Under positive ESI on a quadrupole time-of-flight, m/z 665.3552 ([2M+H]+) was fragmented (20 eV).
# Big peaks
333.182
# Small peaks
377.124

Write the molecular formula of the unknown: C18H24N2O4
Fragment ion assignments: 333.182 C18H25N2O4+
